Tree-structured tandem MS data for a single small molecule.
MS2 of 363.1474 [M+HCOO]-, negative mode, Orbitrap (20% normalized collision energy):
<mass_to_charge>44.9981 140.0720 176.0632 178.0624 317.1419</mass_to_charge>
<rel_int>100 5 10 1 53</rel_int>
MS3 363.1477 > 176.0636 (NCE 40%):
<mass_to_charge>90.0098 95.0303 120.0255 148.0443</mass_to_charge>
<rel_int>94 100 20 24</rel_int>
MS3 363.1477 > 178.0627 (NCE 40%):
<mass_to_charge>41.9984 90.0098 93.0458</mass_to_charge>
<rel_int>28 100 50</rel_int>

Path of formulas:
C17H20FN4O4- -(C8H13NO4)-> C9H7FN3-
C17H20FN4O4- -(C9H12FNO2)-> C8H8N3O2-
What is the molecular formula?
C16H19FN4O2
Candidate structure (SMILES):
O=C(Nc1cnn(-c2ccccc2F)c1)NC1CCC(O)CC1
